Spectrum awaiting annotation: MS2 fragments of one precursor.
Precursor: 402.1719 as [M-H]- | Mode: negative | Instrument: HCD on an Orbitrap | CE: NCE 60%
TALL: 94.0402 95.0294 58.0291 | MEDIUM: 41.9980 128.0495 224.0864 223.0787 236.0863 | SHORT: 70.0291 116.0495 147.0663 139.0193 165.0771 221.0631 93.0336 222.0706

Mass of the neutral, [M-H]- basis: 402.1719 + 1.0073 = 403.1792 Da
46 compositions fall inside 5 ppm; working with C23H22FN5O (-4.1 ppm; RDBE 15).
Top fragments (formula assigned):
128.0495 C9H6N-, loss of C14H15FN4O
95.0294 C6H4F-, loss of C17H17N5O
94.0402 C4H4N3-, loss of C19H17FN2O
58.0291 C2H4NO-, loss of C21H17FN4
41.9980 CNO-, loss of C22H21FN4; cyanate
Structure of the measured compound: N-(2-(4-fluorophenyl)-2-(1H-indol-3-yl)ethyl)-3-(2-pyrimidinylamino)propanamide, C23H22FN5O, c1cc(F)ccc1C(CNC(=O)CCNc1ncccn1)c1c[nH]c2ccccc12.
